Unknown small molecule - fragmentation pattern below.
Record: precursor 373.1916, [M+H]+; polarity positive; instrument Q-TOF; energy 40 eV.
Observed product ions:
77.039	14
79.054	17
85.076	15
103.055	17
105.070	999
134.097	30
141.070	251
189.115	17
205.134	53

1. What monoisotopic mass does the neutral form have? 372.1838
2. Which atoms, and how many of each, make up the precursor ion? C24H25N2O2+
3. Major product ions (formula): 205.134 C12H17N2O+; 141.070 C11H9+; 105.070 C8H9+
4. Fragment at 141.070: C11H9+
5. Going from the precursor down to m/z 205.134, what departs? C12H8O
6. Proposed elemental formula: C24H24N2O2
7. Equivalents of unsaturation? 14
8. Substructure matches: amide; lactam; benzene ring
9. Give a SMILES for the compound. Cc1ccc(CN2CCC(NC(=O)Cc3ccc4ccccc4c3)C2=O)cc1
